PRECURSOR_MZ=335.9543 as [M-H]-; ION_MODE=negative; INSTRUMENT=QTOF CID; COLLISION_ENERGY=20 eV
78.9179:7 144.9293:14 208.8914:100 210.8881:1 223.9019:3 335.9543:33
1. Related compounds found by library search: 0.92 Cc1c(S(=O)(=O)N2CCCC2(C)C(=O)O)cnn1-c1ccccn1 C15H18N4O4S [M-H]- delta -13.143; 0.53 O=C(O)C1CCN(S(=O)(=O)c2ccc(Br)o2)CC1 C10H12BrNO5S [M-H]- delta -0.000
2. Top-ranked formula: C10H12BrNO5S
3. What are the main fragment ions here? 223.9019 C4H3BrNO3S-, 208.8914 C4H2BrO3S-, 144.9293 C4H2BrO-, 78.9179 Br-
4. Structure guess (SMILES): CC1(C(=O)O)CCCN1S(=O)(=O)c1ccc(Br)o1
